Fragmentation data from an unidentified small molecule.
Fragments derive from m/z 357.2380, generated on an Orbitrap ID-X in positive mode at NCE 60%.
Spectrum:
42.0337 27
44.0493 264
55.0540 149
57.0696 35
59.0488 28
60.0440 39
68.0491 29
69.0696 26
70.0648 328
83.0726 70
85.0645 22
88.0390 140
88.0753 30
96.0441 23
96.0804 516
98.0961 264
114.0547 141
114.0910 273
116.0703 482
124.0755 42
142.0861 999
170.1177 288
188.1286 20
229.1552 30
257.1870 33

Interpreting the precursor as [M+H]+ gives M = 357.2380 - 1.0073, i.e. 356.2307 Da.
Q: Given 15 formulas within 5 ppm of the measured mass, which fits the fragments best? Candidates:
C18H32N2O5 -1.1 ppm, 99%
C12H33N6O4P +1.8 ppm, 51%
C11H32N8O3S -3.0 ppm, 53%
In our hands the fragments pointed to C18H32N2O5: -1.1 ppm, RDBE 4.
Fragments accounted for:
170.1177 C9H16NO2+, loss of C9H17NO3
142.0861 C7H12NO2+, loss of C11H21NO3
116.0703 C5H10NO2+, loss of C13H23NO3
96.0804 C6H10N+, loss of C12H23NO5
70.0648 C4H8N+, loss of C14H25NO5
This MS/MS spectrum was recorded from CCOC(=O)CN1CCC(OC2CC(NC(=O)OC(C)(C)C)C2)CC1, which has the formula C18H32N2O5.
